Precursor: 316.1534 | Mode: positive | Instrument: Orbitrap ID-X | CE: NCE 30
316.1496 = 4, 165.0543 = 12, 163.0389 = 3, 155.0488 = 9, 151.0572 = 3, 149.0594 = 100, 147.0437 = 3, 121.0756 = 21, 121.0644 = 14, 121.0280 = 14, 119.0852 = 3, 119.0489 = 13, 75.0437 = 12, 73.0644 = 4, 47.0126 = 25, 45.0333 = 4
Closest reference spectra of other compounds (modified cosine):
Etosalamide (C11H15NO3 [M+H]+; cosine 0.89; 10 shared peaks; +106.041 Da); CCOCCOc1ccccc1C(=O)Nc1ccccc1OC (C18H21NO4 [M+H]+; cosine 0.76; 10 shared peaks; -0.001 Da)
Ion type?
[M+H]+
Formula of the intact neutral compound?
C18H21NO4
RDBE:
9
What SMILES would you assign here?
COc1ccc(C2(CNC(=O)c3ccco3)CCOCC2)cc1
